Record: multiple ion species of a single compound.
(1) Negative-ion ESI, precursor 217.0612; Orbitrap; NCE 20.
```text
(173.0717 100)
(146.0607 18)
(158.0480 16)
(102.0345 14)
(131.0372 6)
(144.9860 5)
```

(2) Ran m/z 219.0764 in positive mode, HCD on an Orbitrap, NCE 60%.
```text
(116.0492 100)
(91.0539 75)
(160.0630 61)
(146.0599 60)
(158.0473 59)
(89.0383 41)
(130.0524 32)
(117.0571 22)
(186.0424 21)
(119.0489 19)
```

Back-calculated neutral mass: 218.0685 from 217.0612 as [M-H]-; 218.0691 from 219.0764 as [M+H]+.
Proposed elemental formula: C11H10N2O3. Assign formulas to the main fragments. from the [M+H]+ precursor, 186.0424 C10H6N2O2+, 160.0630 C9H8N2O+, 158.0473 C9H6N2O+, 130.0524 C8H6N2+. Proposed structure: Cn1nc(CC(=O)O)c2ccccc2c1=O.
